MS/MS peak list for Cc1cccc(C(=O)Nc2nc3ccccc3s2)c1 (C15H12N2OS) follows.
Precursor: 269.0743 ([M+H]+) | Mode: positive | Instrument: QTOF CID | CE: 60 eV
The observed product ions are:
m/z 91.0547, Int. 1000 "C7H7+"; m/z 65.0390, Int. 99; m/z 119.0496, Int. 57 "C8H7O+".
Collision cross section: 161.6
